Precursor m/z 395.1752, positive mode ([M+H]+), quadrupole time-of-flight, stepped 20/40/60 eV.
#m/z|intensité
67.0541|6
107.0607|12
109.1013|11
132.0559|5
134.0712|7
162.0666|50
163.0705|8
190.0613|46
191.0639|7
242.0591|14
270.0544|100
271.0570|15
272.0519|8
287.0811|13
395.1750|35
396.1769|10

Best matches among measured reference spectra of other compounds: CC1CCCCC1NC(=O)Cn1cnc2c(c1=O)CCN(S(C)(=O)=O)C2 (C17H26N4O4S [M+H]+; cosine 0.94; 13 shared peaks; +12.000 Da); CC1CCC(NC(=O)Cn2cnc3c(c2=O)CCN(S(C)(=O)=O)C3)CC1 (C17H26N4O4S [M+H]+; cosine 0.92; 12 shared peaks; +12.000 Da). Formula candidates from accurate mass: C18H26N4O4S (+1.1 ppm), C16H28FN2O6P (+2.6 ppm), C14H25F2N6O3P (-3.7 ppm), C14H28F2O10 (+7.3 ppm); 110 CHNOPSFCl formulas within 10 ppm. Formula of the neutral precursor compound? C18H26N4O4S. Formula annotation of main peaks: 270.0544 C10H12N3O4S+, 190.0613 C9H8N3O2+, 162.0666 C8H8N3O+. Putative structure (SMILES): CS(=O)(=O)N1CCc2c(ncn(CC(=O)NCCC3=CCCCC3)c2=O)C1.
